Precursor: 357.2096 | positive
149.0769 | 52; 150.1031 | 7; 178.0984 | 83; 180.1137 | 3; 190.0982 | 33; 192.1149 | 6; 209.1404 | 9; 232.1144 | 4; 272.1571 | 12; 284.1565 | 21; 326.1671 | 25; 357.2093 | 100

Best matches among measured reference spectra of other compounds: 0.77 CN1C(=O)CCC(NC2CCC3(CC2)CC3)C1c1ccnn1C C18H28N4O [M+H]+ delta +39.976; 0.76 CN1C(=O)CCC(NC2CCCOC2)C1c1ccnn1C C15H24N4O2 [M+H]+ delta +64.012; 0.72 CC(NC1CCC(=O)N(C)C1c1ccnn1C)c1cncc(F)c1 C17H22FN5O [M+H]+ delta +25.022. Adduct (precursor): [M+H]+. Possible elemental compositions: C17H34F2OS2 (+1.1 ppm), C20H25FN4O (+3.0 ppm), C20H28N4S (-3.2 ppm), C16H30F2O6 (+3.6 ppm), C16H31ClF2N2O2 (-5.3 ppm); 42 CHNOPSFCl formulas within 10 ppm. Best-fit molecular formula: C20H25FN4O. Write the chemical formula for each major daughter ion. 190.0982 C10H12N3O+, 178.0984 C9H12N3O+, 149.0769 C10H10F+. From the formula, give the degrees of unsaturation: 10. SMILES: CN1C(=O)CCC(NC2CC(c3cccc(F)c3)C2)C1c1ccnn1C. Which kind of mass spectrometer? Bruker timsTOF Pro 2. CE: 20 eV. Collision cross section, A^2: 192.3.
